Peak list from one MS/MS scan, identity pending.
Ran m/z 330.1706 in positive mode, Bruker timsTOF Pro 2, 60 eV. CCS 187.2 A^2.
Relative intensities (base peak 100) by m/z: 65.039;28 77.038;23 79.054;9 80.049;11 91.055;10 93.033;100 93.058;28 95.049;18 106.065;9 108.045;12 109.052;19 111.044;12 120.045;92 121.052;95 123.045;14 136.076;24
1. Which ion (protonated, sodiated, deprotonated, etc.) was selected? [M+H]+
2. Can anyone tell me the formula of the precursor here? C19H24NO4+
3. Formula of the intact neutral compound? C19H23NO4
4. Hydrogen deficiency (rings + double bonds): 9
5. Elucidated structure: COc1ccccc1NC(=O)COc1cccc(OCC(C)C)c1
